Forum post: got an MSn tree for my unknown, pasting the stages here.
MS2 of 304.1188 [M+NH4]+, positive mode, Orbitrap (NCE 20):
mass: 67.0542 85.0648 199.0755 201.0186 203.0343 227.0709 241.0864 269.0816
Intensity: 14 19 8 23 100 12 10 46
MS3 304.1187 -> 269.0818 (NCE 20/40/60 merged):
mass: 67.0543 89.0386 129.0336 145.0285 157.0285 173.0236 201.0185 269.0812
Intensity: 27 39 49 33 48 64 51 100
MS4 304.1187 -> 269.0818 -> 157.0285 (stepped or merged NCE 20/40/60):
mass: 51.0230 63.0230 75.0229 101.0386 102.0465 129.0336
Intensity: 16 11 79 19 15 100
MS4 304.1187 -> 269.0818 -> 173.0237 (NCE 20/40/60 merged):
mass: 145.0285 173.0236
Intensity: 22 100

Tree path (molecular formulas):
C16H18NO5+ -(H5NO)-> C16H13O4+ -(C6H8O2)-> C10H5O2+
C16H18NO5+ -(H5NO)-> C16H13O4+ -(C6H8O)-> C10H5O3+
Formula	C16H14O5
Name	Heraclenin
Smiles	CC1(C)OC1COc1c2occc2cc2ccc(=O)oc12
Main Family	Apiaceae
